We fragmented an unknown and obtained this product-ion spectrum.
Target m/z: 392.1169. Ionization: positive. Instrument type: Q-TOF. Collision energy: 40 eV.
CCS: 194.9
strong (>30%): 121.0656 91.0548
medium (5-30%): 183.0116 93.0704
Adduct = [M+H]+
Formula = C19H21NO6S
Smiles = COc1ccccc1CNC(=O)CCS(=O)(=O)c1ccc2c(c1)OCCO2
